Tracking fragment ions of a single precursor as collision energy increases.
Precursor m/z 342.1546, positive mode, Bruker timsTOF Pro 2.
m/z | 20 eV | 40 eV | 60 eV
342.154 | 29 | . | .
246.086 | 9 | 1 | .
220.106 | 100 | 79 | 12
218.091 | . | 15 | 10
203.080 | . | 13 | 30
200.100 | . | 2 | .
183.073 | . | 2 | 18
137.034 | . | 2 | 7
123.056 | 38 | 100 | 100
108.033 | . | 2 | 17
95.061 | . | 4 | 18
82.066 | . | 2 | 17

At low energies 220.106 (C9H13F3N3+) dominates the spectrum; 123.056 (C6H7N2O+) does so at high energies.
1. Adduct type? [M+H]+
2. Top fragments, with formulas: 220.106 C9H13F3N3+, 218.091 C9H11F3N3+, 203.080 C9H10F3N2+, 123.056 C6H7N2O+, 82.066 C5H8N+
3. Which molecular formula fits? C15H18F3N5O
4. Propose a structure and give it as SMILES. CCc1[nH]ncc1C(=O)N1CCC(c2ncc(C(F)(F)F)[nH]2)CC1
